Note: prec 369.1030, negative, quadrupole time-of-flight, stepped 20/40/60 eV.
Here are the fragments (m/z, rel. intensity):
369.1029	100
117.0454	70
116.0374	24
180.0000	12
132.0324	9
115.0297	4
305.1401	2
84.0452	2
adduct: [M-H]-
formula: C18H18N4O3S
name: N-{4-[(2-oxopyrrolidin-1-yl)methyl]phenyl}-1H-pyrrolo[2,3-b]pyridine-3-sulfonamide
smiles: O=C1CCCN1Cc1ccc(NS(=O)(=O)c2c[nH]c3ncccc23)cc1
